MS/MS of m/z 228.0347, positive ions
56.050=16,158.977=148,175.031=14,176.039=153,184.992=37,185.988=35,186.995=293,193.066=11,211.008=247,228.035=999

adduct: [M+H]+
formula: C11H11Cl2N
neutral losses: H3N (ammonia) to 211.008
smiles: Clc1ccc(C23CNCC2C3)cc1Cl
name: Amitifadine
instrument: Orbitrap ID-X
collision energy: NCE 20
